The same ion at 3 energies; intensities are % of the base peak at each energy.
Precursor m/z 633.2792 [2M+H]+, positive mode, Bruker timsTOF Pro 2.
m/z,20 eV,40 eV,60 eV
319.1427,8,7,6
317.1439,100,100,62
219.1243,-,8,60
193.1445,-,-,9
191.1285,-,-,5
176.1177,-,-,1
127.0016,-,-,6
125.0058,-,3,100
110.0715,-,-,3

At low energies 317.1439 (C16H21N4OS+) dominates the spectrum; 125.0058 (C6H5OS+) does so at high energies.
Fragments: 317.1439 C16H21N4OS+; 219.1243 C11H15N4O+; 125.0058 C6H5OS+
Formula: C16H20N4OS
Smiles: Cc1ccsc1C(=O)N1CCC(c2nnc3n2CCC3)CC1
